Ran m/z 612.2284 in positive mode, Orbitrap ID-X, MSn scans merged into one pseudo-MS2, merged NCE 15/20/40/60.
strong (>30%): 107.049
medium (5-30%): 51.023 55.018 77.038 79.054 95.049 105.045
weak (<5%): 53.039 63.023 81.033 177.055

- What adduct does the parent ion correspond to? [M+NH4]+
- Elemental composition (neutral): C28H34O14
- Structure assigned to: Shancigusin I
- Annotated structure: O=C(C=Cc1ccc(OC2OC(CO)C(O)C(O)C2O)cc1)OCc1ccc(OC2OC(CO)C(O)C(O)C2O)cc1
